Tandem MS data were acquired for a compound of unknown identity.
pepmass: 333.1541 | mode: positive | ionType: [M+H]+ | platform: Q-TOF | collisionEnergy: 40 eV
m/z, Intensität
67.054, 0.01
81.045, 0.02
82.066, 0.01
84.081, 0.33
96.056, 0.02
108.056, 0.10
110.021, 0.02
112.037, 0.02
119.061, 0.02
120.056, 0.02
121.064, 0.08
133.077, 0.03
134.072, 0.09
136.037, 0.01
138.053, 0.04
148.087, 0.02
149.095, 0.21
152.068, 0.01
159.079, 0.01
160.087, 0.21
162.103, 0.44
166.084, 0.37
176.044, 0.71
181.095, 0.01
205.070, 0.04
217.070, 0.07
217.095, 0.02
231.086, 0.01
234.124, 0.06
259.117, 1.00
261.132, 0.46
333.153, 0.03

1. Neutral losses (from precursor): C3H6O2 (C3H6O2 (methyl acetate or propionic acid)) to 259.117
2. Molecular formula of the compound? C14H19F3N4O2
3. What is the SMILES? CCOC(=O)c1nccc(N2CCCC(NCC(F)(F)F)C2)n1
